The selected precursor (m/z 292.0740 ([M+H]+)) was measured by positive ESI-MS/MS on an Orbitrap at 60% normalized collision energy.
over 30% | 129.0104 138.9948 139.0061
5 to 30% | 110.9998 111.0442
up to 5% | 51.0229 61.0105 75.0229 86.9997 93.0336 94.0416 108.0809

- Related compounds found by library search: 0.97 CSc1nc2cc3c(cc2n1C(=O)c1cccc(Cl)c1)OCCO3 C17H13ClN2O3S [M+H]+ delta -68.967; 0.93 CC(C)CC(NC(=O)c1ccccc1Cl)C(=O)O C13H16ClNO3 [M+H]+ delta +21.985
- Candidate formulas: C15H14ClNO3 (+1.7 ppm), C7H18ClN3O5S (+4.0 ppm), C13H10FN3O4 (+4.1 ppm); 23 CHNOPSFCl formulas within 5 ppm
- Give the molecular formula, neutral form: C15H14ClNO3
- Main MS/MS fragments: 138.9948 C7H4ClO+; 110.9998 C6H4Cl+; 108.0809 C7H10N+; 75.0229 C6H3+
- Neutral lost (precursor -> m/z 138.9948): C8H11NO2
- What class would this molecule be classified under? Carbonyl compounds
- Identity: zomepirac
- Structure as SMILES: Cc1cc(CC(=O)O)n(C)c1C(=O)c1ccc(Cl)cc1
